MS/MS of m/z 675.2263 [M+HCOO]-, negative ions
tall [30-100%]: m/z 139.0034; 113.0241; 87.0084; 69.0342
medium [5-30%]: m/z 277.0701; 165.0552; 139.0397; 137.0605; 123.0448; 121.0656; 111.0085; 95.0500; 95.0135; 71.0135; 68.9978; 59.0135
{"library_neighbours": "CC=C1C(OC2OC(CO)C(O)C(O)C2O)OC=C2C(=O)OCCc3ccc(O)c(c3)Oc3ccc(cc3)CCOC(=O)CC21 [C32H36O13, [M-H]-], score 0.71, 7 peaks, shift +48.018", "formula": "C32H38O13", "precursor_ion": "C33H39O15-", "fragments": "139.0034 C6H3O4-, 113.0241 C5H5O3-, 111.0085 C5H3O3-, 95.0135 C5H3O2-, 87.0084 C3H3O3-, 69.0342 C4H5O-, 68.9978 C3HO2-, 59.0135 C2H3O2-", "class": "Lipids and lipid-like molecules > Prenol lipids > Terpene glycosides", "np_class": "Terpenoids; Monoterpenoids", "smiles": "O1C(CO)C(O)C(O)C(O)C1OC1OC=C(C(=O)OCCc2ccc(O)cc2)C(CC(=O)OCCc2ccc(O)cc2)C1=CC", "reported_from": "Fraxinus ornus, Fraxinus griffithii, among others", "instrument": "Orbitrap ID-X", "collision_energy": "60% (normalized)"}
